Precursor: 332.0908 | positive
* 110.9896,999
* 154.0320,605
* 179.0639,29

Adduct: [M+H]+
Neutral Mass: 331.0836
Candidate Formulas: C15H14ClN5O2 (-0.2 ppm), C14H14N5O3P (+0.3 ppm), C15H22ClNOS2 (+1.2 ppm), C21H14FNS (+1.3 ppm), C9H15F2N3O8 (+2.4 ppm); 37 CHNOPSFCl formulas within 5 ppm
Formula: C15H14ClN5O2
Smiles: Cc1c(Cl)cccc1N1CCn2c1nc1c2c(=O)[nH]c(=O)n1C
Instrument: Orbitrap ID-X
Collision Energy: NCE 60%
